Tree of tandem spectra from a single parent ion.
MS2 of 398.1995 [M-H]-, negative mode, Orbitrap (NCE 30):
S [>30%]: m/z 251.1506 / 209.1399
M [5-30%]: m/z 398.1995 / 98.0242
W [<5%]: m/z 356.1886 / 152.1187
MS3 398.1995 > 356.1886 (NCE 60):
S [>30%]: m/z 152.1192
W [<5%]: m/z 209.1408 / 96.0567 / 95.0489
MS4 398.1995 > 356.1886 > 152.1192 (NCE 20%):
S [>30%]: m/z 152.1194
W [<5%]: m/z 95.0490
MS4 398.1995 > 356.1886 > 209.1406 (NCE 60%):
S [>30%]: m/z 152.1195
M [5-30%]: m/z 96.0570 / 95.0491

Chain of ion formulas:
C21H25FN5O2- -(C2H2O)-> C19H23FN5O- -(C11H9FN2O)-> C8H14N3-
C21H25FN5O2- -(C2H2O)-> C19H23FN5O- -(C9H6FN)-> C10H17N4O-
FORMULA	C21H26FN5O2
SMILES	N(C(C)=O)C(Cc1c[nH]c2cc(F)ccc12)C(=O)Nc1cc(CC(C)(C)C)[nH]n1
